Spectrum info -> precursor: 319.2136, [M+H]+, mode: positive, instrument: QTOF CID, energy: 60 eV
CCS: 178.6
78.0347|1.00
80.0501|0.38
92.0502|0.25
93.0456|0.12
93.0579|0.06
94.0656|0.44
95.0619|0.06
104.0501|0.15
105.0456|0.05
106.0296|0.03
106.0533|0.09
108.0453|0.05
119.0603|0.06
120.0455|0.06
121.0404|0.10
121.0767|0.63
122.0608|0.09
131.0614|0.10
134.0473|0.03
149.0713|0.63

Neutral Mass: 318.2056
Candidate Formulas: C17H26N4O2 (+2.3 ppm), C16H31ClN2O2 (-3.4 ppm), C12H26F4N4O (+6.4 ppm); 13 CHNOPSFCl formulas within 10 ppm
Formula: C17H26N4O2
Precursor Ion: C17H27N4O2+
Rdbe: 7
Name: 3-[4-(aminomethyl)-8-oxa-2-azaspiro[4.5]decane-2-carbonyl]-N,N-dimethylpyridin-2-amine
Smiles: CN(C)c1ncccc1C(=O)N1CC(CN)C2(CCOCC2)C1
